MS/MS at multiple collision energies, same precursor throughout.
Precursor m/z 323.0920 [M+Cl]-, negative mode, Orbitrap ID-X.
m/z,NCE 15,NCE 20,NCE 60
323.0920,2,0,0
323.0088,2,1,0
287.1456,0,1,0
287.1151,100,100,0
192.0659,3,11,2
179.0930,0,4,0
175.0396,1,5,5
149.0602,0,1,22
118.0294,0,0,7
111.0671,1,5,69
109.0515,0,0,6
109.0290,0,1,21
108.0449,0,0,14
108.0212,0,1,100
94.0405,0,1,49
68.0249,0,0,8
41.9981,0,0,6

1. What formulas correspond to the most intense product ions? 287.1151 C14H15N4O3-, 192.0659 C10H10NO3-, 111.0671 C4H7N4-, 108.0449 C6H6NO-, 94.0405 C4H4N3-
2. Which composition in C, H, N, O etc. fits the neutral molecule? C14H16N4O3
3. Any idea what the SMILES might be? CC(NC(=O)C1Oc2ccccc2OC1C)c1ncn[nH]1
